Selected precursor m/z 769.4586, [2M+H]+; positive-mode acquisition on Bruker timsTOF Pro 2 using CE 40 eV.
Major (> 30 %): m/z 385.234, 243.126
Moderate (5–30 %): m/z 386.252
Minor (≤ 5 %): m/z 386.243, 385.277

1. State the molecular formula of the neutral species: C20H28N6O2
2. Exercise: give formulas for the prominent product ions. 385.234 C20H29N6O2+
